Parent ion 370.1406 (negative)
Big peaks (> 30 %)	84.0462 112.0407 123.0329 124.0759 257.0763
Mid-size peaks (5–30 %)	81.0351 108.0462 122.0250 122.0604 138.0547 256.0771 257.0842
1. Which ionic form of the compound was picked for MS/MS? [M-H]-
2. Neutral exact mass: 371.1481
3. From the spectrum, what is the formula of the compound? C19H21N3O5
4. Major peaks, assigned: 138.0547 C7H8NO2-, 124.0759 C7H10NO-, 123.0329 C6H5NO2-, 112.0407 C5H6NO2-, 84.0462 C4H6NO-
5. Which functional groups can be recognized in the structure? carboxylic acid; amide; lactam; pyridine; furan
6. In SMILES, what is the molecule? Cc1oc(CN(C)C(=O)C2CC(=O)N(Cc3ccccn3)C2)cc1C(=O)O
7. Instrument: Bruker timsTOF Pro 2
8. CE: 60 eV
9. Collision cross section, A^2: 198.3
